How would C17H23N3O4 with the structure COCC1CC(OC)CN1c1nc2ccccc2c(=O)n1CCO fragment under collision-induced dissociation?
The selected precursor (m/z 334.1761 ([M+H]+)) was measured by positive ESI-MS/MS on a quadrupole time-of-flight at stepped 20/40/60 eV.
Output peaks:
big peaks, > 30 %: 334.176; 189.067; 146.024. mid-size peaks, 5–30 %: 146.118; 90.034. small peaks, ≤ 5 %: 302.149; 145.040; 118.029; 114.092.
